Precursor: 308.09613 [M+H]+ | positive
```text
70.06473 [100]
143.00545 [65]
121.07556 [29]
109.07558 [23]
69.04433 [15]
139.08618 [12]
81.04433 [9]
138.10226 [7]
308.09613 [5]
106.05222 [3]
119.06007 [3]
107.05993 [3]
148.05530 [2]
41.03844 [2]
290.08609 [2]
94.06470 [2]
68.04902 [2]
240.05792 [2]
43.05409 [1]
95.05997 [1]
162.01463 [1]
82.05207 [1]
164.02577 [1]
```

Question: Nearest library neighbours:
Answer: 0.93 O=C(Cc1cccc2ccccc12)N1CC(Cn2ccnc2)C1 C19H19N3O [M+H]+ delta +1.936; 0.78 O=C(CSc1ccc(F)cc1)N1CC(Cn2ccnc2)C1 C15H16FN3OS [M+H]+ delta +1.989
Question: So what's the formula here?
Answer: C15H15ClFN3O
Question: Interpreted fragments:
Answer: 143.00545 C7H5ClF+, 138.10226 C7H12N3+, 121.07556 C7H9N2+, 109.07558 C6H9N2+, 106.05222 C6H6N2+, 81.04433 C4H5N2+, 70.06473 C4H8N+, 69.04433 C3H5N2+
Question: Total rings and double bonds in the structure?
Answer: 9
Question: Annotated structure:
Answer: O=C(Cc1c(F)cccc1Cl)N1CC(Cn2ccnc2)C1
Question: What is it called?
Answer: 2-(2-chloro-6-fluorophenyl)-1-{3-[(1H-imidazol-1-yl)methyl]azetidin-1-yl}ethan-1-one
Question: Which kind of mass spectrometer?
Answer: Orbitrap ID-X
Question: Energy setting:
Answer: NCE 45%
